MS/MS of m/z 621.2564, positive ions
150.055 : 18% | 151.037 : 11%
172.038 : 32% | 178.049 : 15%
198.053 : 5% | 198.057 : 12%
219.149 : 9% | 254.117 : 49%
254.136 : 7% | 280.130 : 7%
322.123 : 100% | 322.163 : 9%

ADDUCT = [2M+Na]+
NEUTRAL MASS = 299.1333
FORMULA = C15H19F2NO3
FRAGMENTS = 198.053 C10H9NNaO2+, 178.049 C9H8NO3+, 150.055 C8H8NO2+
SMILES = COc1ccc(C(=O)NCC2(C)CCC2)c(OC(F)F)c1
INSTRUMENT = Bruker timsTOF Pro 2
COLLISION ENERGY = 60 eV
CCS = 246.5
